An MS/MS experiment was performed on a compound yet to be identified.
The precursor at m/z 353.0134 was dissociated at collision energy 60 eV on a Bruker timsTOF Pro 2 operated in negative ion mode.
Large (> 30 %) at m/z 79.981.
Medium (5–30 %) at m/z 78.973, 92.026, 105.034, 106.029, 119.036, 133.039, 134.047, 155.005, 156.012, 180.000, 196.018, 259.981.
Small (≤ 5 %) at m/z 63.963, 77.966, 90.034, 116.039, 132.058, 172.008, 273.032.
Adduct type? [M-H]-. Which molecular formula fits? C11H10N6O4S2. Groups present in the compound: aniline nitrogen, sulfonamide, benzene ring, pyrimidine. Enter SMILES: NS(=O)(=O)c1cccc(S(=O)(=O)Nc2nc3ncccn3n2)c1.
